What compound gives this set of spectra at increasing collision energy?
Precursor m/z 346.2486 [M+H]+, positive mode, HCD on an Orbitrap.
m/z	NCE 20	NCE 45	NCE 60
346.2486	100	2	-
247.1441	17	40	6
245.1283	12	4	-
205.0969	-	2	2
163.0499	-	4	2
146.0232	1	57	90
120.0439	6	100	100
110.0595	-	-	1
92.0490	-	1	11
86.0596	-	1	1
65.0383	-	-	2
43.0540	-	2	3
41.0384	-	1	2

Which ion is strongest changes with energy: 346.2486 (C20H32N3O2+) at the low end, 120.0439 (C7H6NO+) at the high end.
Formula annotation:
C20H31N3O2
Proposed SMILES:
CCCN(CCC)C(=O)c1ccc(NC(=O)NC2CCCCC2)cc1
Name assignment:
4-{[(cyclohexylamino)carbonyl]amino}-N,N-dipropylbenzamide
